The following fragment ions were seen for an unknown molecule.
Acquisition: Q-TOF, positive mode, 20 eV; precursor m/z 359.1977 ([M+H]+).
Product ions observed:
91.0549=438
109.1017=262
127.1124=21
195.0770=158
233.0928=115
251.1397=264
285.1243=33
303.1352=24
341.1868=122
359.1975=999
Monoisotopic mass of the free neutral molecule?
358.1893
Give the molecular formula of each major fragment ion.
251.1397 C13H19N2O3+, 109.1017 C8H13+, 91.0549 C7H7+
Loss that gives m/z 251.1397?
C7H8O
Neutral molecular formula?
C20H26N2O4
Predicted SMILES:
c1ccccc1CN(C(=O)c1cc(OC)no1)C1CC(C)(C)OC1(C)C
